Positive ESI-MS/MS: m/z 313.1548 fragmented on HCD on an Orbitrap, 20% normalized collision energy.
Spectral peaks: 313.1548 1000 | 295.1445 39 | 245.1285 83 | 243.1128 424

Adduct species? [M+H]+. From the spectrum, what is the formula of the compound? C18H20N2O3. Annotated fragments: 295.1445 C18H19N2O2+; 245.1285 C14H17N2O2+; 243.1128 C14H15N2O2+. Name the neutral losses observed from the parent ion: H2O (water) to 295.1445. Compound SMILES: N1(C(=O)C(C)C)CCCc2ccc(NC(=O)c3ccco3)cc21.
